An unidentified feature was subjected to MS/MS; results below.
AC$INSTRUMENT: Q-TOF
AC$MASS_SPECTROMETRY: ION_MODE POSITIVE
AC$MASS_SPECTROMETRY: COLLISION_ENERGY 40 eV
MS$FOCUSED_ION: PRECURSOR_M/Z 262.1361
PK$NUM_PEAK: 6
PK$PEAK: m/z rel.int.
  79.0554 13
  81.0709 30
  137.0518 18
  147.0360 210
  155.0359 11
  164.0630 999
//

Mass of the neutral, [M+H]+ basis: 262.1361 - 1.0073 = 261.1288 Da
Accurate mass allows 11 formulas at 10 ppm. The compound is C14H16FN3O (+4.1 ppm, 8 rings plus double bonds).
Fragment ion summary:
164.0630 C8H7FN3+, loss of C6H10O
147.0360 C8H4FN2+, loss of C6H13NO
Answer: C14H16FN3O, OC1CCC(Nc2ncnc3cccc(F)c23)CC1
